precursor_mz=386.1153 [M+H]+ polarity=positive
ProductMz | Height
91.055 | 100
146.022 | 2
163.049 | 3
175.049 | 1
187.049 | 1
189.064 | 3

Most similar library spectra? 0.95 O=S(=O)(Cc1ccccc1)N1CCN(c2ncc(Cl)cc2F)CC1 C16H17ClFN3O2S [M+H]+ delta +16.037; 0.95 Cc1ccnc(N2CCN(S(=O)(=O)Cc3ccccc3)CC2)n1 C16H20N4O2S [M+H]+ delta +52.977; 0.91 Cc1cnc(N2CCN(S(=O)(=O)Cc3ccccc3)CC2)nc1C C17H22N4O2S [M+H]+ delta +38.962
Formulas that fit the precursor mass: C25H14F3N (+0.5 ppm), C17H18F3N3O2S (+2.2 ppm), C13H18F3N3O7 (-4.3 ppm), C12H24F4NO4PS (-5.1 ppm), C16H17F6NO3 (-8.4 ppm); 140 CHNOPSFCl formulas within 10 ppm
Provide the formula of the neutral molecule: C17H18F3N3O2S
Which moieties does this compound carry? sulfonamide; benzene ring; pyridine; piperazine; trifluoromethyl
Can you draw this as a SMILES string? O=S(=O)(Cc1ccccc1)N1CCN(c2ccc(C(F)(F)F)cn2)CC1
Instrument: Bruker timsTOF Pro 2
CE: 60 eV
Collision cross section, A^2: 181.3
